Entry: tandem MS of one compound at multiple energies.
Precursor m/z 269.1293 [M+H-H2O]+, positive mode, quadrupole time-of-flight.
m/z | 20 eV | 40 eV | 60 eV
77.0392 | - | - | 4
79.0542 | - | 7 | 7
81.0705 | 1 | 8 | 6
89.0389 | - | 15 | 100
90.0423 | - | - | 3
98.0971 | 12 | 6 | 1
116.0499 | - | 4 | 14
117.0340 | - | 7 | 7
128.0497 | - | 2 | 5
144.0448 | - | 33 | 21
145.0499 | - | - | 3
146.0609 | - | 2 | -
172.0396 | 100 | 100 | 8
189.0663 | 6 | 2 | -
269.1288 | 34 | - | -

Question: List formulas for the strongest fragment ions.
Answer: 172.0396 C10H6NO2+; 144.0448 C9H6NO+; 116.0499 C8H6N+; 98.0971 C6H12N+
Question: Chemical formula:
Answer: C16H18N2O3
Question: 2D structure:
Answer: O=C(NCC1(O)CCCC1)c1c[nH]c(=O)c2ccccc12
